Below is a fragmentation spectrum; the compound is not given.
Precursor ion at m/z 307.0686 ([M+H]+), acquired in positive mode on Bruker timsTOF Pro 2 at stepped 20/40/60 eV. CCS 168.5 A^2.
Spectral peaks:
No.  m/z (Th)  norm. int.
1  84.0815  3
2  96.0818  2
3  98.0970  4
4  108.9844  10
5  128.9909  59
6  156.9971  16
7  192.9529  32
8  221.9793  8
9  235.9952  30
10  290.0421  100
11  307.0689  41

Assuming [M+H]+, subtracting the adduct gives 307.0686 - 1.0073 = 306.0613 Da for the neutral.
76 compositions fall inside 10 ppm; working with C12H16ClFN2O2S (+2.7 ppm; RDBE 5).
Top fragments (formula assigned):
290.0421 C12H14ClFNO2S+, loss of ammonia (H3N)
235.9952 C8H8ClFNO2S+, loss of C4H9N
221.9793 C7H6ClFNO2S+, loss of C5H11N
192.9529 C6H3ClFO2S+, loss of C6H14N2
128.9909 C6H3ClF+, loss of C6H14N2O2S
108.9844 C6H2Cl+, loss of C6H15FN2O2S
98.0970 C6H12N+, loss of C6H5ClFNO2S
Substructure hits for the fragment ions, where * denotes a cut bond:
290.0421 *CC1CCCCN1S(=O)(=O)c1ccc(F)c(Cl)c1
235.9952 *CCN(*)S(=O)(=O)c1ccc(F)c(Cl)c1
221.9793 *CN(*)S(=O)(=O)c1ccc(F)c(Cl)c1
192.9529 *S(=O)(=O)c1ccc(F)c(Cl)c1
The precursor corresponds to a C12H16ClFN2O2S species with structure NCC1CCCCN1S(=O)(=O)c1ccc(F)c(Cl)c1.
